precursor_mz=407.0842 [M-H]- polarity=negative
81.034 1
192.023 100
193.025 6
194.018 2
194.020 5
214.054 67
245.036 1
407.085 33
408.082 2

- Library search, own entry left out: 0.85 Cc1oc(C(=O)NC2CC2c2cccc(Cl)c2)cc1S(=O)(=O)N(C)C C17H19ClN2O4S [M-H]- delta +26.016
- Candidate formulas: C16H16N4O9 (-0.6 ppm), C19H21ClN2O4S (+1.0 ppm), C23H13ClN6 (+6.0 ppm), C11H22FN2O11P (-7.5 ppm), C13H26ClO10P (-9.2 ppm); 226 CHNOPSFCl formulas within 10 ppm
- Deduce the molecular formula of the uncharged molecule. C19H21ClN2O4S
- Label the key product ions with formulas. 214.054 C9H12NO3S-; 192.023 C10H7ClNO-
- In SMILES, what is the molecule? C1C(NC(=O)c2cc(S(=O)(=O)N3CCCC3)c(C)o2)C1c1cccc(Cl)c1
- Name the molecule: N-[2-(3-chlorophenyl)cyclopropyl]-5-methyl-4-(pyrrolidine-1-sulfonyl)furan-2-carboxamide
- Which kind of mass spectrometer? Bruker timsTOF Pro 2
- Which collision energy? 20 eV
- CCS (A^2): 195.9
